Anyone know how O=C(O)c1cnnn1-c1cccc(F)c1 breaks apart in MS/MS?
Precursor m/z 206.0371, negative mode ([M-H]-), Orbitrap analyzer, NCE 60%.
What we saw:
40.0191 79
64.0191 18
73.0084 5 C6H-
93.0146 13 C6H2F-
114.0351 100
134.0414 35
